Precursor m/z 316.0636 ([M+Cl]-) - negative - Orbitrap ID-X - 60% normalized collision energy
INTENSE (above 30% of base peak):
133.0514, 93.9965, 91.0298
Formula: C11H15N5O2S
Smiles: CS(=O)(=O)NC1CC(Nc2ncnc3[nH]ccc23)C1
